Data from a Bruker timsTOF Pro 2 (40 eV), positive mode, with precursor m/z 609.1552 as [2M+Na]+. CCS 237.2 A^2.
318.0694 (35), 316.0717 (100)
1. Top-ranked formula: C15H16ClNO3
2. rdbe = 8
